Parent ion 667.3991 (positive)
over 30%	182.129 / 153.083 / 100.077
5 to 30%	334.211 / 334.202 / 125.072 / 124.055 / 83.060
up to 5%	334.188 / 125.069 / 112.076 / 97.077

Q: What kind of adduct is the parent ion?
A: [2M+H]+
Q: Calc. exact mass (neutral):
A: 333.1965
Q: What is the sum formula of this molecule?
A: C17H24FN5O
Q: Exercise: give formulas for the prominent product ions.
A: 182.129 C9H16N3O+, 125.069 C6H9N2O+, 124.055 C7H7FN+, 100.077 C5H10NO+, 83.060 C4H7N2+
Q: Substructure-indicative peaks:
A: 100.077 = methylene-morpholinium
Q: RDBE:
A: 8
Q: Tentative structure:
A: CC(NCC1OCCN(C)C1c1cncn1C)c1cncc(F)c1
Q: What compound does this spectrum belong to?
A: [1-(5-fluoropyridin-3-yl)ethyl]({[(2S,3S)-4-methyl-3-(1-methyl-1H-imidazol-5-yl)morpholin-2-yl]methyl})amine
Q: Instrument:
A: Bruker timsTOF Pro 2
Q: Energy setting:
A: 60 eV
Q: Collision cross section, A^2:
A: 249.0
